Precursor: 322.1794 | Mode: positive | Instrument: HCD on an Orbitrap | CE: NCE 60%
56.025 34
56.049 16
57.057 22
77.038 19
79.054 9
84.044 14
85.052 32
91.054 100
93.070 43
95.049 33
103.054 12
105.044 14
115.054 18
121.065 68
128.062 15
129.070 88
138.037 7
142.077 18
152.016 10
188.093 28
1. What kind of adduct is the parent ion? [M+H]+
2. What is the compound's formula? C21H23NO2
3. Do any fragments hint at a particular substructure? 91.054 = benzyl/tropylium; 77.038 = phenyl
4. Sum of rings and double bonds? 11
5. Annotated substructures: amide; benzene ring
6. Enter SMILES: c1ccccc1C1CC2(C1)CN(C(=O)C(C)Oc1ccccc1)C2
